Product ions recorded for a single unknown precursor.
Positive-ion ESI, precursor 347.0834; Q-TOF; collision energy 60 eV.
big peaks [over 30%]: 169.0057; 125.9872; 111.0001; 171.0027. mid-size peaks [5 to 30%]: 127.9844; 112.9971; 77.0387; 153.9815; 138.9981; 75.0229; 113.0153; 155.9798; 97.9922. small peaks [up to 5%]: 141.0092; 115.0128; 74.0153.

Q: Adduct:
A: [M+H]+
Q: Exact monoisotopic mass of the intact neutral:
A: 346.0754
Q: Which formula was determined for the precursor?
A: C14H20ClN2O4S+
Q: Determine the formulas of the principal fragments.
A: 169.0057 C8H6ClO2+, 153.9815 C7H3ClO2+, 113.0153 C6H6Cl+, 111.0001 C6H4Cl+, 77.0387 C6H5+, 75.0229 C6H3+
Q: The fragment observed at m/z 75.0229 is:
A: C6H3+
Q: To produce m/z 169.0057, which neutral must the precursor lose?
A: C6H14N2O2S
Q: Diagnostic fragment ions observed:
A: 77.0387 = phenyl
Q: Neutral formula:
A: C14H19ClN2O4S
Q: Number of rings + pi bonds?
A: 6
Q: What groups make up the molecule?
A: amide; methoxy; sulfonamide; benzene ring; piperidine; aryl chloride
Q: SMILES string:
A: COc1cc(Cl)ccc1C(=O)N1CCCC(CS(N)(=O)=O)C1
Q: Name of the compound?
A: [1-(4-chloro-2-methoxybenzoyl)piperidin-3-yl]methanesulfonamide
